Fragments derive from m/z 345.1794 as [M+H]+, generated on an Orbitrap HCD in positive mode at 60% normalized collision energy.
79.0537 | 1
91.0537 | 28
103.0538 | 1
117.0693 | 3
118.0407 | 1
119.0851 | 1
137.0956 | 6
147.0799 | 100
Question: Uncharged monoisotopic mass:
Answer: 344.1736
Question: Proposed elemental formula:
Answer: C19H24N2O4
Question: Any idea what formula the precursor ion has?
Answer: C19H25N2O4+
Question: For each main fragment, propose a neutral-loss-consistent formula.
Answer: 147.0799 C10H11O+; 117.0693 C9H9+; 91.0537 C7H7+
Question: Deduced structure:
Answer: C1OCC(=O)N(C2CCN(C(=O)c3ccc(CCC)cc3)CC2)C1=O
